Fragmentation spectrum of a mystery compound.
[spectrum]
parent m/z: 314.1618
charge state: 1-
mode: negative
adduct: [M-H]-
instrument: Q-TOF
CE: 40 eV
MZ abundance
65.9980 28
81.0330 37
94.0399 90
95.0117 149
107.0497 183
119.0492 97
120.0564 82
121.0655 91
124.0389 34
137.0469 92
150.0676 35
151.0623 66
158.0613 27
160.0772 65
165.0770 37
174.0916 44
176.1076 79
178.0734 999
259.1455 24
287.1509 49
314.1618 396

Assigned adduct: [M-H]-. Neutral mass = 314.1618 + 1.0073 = 315.1691 Da.
Candidates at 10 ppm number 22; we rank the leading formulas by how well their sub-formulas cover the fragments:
C11H22ClN9 +1.3 ppm, 100%
C16H21N5O2 -1.4 ppm, 100%
C14H20F3N5 +6.3 ppm, 99%
Explained-intensity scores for C16H21N5O2 and C11H22ClN9 are indistinguishable; the molecular formula is C16H21N5O2 (-1.4 ppm, RDBE 9).
Taking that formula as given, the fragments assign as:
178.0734 C7H8N5O-, loss of C9H12O
137.0469 C5H5N4O-, loss of C11H15NO
121.0655 C8H9O-, loss of C8H11N5O
119.0492 C8H7O-, loss of C8H13N5O
107.0497 C7H7O-, loss of C9H13N5O
Substructures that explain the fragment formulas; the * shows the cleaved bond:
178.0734 *N1CCN(C(=O)c2c[nH]nn2)CC1
107.0497 *c1cccc(OC)c1
Matched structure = 1-[1-(3-methoxyphenyl)ethyl]-4-(1H-1,2,3-triazole-4-carbonyl)piperazine, C16H21N5O2, COc1cccc(C(C)N2CCN(C(=O)c3c[nH]nn3)CC2)c1
Note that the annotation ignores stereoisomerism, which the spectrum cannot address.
